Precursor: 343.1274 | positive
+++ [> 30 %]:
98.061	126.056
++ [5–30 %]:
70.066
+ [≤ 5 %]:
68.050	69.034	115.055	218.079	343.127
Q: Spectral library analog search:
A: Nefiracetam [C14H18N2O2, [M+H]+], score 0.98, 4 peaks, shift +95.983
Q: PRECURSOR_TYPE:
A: [M+H]+
Q: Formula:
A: C16H17F3N2O3
Q: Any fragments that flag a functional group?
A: 70.066 = pyrrolinium (proline/pyrrolidine immonium)
Q: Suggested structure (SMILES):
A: O=C(CN1CCCC1=O)NC1(c2cccc(OC(F)(F)F)c2)CC1
Q: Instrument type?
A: Bruker timsTOF Pro 2
Q: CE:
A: stepped 20/40/60 eV
Q: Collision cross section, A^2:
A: 170.0
